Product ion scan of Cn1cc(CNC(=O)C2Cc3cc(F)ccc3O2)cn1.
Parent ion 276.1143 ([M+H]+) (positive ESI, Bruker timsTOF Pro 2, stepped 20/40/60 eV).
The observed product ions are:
83.030 2 C5H4F+
83.061 11 C4H7N2+
95.061 100 C5H7N2+
109.045 13 C7H6F+
137.040 4 C8H6FO+
276.115 45 C14H15FN3O2+
